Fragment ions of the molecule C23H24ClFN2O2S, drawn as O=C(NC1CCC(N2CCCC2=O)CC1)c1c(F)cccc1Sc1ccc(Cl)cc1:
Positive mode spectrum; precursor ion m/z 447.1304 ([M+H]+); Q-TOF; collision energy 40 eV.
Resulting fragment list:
# 30-100%
264.9893 [C13H7ClFOS+],166.1234,86.0601 [C4H8NO+]
# 5-30%
244.9826 [C13H6ClOS+],124.0763,81.0701 [C6H9+]
# 0-5%
230.0196,216.9876 [C12H6ClS+],98.0601 [C5H8NO+],79.0543 [C6H7+]
Ion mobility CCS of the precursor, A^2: 197.3
